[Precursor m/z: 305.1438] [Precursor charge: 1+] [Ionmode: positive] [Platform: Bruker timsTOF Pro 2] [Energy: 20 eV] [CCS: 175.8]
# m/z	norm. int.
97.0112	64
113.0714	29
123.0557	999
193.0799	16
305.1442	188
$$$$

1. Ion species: [M+H]+
2. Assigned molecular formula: C15H20N4OS
3. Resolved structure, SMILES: Cc1c(C(=O)N2CCN(Cc3ccsc3)CC2)cnn1C
